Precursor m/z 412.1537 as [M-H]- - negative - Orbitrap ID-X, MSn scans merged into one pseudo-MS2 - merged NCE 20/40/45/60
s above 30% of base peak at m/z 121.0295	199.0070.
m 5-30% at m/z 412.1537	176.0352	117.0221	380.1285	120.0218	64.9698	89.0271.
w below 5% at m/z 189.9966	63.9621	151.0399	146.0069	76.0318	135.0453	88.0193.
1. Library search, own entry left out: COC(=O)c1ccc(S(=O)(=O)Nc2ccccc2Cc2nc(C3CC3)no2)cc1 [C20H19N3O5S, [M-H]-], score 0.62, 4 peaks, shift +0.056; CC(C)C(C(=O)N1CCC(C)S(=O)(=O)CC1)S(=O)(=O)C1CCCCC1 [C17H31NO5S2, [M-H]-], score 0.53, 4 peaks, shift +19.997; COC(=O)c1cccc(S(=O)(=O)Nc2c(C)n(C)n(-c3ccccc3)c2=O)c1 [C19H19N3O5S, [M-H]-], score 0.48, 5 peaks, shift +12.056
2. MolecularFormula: C18H27N3O6S
3. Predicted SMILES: COC(=O)c1ccc(OC)c(S(=O)(=O)NCC2CCN(C(=O)N(C)C)CC2)c1
